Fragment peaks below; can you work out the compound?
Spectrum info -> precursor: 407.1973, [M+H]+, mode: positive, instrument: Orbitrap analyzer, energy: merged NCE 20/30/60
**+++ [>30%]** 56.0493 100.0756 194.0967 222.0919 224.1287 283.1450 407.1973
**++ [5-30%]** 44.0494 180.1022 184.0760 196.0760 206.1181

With [M+H]+ as the ion type, we get M = 407.1973 - 1.0073 = 406.1900.
Mass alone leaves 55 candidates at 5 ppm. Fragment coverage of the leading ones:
C11H25F3N8O5 +0.1 ppm, 95%
C17H26N8O2S +0.2 ppm, 100%
C24H26N2O4 +1.9 ppm, 100%
C10H29ClFN10O2P +3.7 ppm, 95%
Equal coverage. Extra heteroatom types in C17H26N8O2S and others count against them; C24H26N2O4 stands (+1.9 ppm, RDBE 13).
My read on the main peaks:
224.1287 C12H18NO3+, loss of C12H9NO
222.0919 C15H12NO+, loss of C9H15NO3
194.0967 C14H12N+, loss of C10H15NO4
100.0756 C5H10NO+, loss of C19H17NO3
56.0493 C3H6N+, loss of C21H21NO4
Parts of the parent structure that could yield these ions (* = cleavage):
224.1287 *CC(O)CNCCOc1ccccc1OC
222.0919 *CC(*)COc1cccc2[nH]c3ccccc3c12
100.0756 *CCNCC(O)C*
56.0493 *CCNC*
Everything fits carvedilol, C24H26N2O4, SMILES COc1ccccc1OCCNCC(O)COc1cccc2[nH]c3ccccc3c12.
